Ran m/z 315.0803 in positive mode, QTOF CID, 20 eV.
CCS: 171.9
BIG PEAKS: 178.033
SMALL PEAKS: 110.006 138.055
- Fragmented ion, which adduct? [M+H]+
- Formula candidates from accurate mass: C10H20Cl2N4OS (-1.5 ppm), C16H14N2O3S (+1.6 ppm), C10H17Cl2FN4O2 (+5.6 ppm); 68 CHNOPSFCl formulas within 10 ppm
- Molecular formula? C16H14N2O3S
- Precursor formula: C16H15N2O3S+
- For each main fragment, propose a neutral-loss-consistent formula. 178.033 C9H8NOS+
- Degrees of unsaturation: 11
- Can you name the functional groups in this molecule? amide; benzene ring; thiophene
- Enter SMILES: Cc1oc(-c2ccsc2)nc1COc1ccc(C(N)=O)cc1
